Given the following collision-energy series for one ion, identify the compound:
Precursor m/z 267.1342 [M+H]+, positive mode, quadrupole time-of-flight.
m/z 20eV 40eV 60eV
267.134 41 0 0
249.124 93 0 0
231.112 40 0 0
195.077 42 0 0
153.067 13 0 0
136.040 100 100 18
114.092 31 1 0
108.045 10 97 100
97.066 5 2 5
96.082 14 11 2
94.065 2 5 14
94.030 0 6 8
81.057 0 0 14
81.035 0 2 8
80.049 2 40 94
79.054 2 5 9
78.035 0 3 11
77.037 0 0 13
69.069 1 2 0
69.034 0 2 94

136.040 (C7H6NO2+) is most intense at low collision energy but is overtaken by 108.045 (C6H6NO+) at high collision energy.
FRAGMENTS: 249.124 C13H17N2O3+; 231.112 C13H15N2O2+; 195.077 C9H11N2O3+; 153.067 C7H9N2O2+; 136.040 C7H6NO2+; 114.092 C6H12NO+; 108.045 C6H6NO+; 96.082 C6H10N+
FORMULA: C13H18N2O4
SMILES: CC1(CO)CC(O)CN1C(=O)c1ncoc1C1CC1
